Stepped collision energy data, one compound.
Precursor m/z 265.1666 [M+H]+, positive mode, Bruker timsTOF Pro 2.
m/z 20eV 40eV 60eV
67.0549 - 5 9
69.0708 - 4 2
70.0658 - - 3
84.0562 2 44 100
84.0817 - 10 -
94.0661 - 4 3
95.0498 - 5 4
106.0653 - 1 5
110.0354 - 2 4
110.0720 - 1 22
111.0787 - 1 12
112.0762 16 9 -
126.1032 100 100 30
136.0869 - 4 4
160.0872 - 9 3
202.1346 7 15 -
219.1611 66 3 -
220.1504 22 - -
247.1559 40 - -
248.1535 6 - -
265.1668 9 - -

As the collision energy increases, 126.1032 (C6H12N3+) gives way to 84.0562 (C3H6N3+) as the dominant ion.
- Annotate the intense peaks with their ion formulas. 247.1559 C13H19N4O+; 219.1611 C12H19N4+; 202.1346 C12H16N3+; 126.1032 C6H12N3+; 112.0762 C6H10NO+; 110.0720 C5H8N3+; 84.0562 C3H6N3+
- Molecular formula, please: C13H20N4O2
- Which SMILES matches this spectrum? CC(C)c1cc(NC(=O)C2CCCCC(=O)N2)[nH]n1
